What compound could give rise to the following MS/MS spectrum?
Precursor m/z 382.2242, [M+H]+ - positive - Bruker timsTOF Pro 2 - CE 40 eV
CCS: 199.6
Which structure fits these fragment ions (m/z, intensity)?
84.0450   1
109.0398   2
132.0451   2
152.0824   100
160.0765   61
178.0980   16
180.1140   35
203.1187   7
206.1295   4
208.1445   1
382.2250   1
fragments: 180.1140 C9H14N3O+; 160.0765 C10H10NO+; 152.0824 C7H10N3O+
formula: C21H27N5O2
groups: tertiary amine; aniline nitrogen; benzene ring; piperazine; pyrimidine
smiles: CCOc1cc(C)nc(N2CCN(CCCc3nc4ccccc4o3)CC2)n1
